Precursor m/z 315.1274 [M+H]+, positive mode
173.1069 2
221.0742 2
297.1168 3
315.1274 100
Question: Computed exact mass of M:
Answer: 314.1201
Question: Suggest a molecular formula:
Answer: C16H18N4OS
Question: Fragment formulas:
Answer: 297.1168 C16H17N4S+
Question: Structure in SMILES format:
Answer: Cc1nc(C(=O)N2CCC3CN(c4ccccn4)CC32)cs1
Question: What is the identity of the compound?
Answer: 2-[1-(2-methyl-1,3-thiazole-4-carbonyl)-octahydropyrrolo[2,3-c]pyrrol-5-yl]pyridine
Question: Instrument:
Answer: Orbitrap ID-X
Question: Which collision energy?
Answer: NCE 20
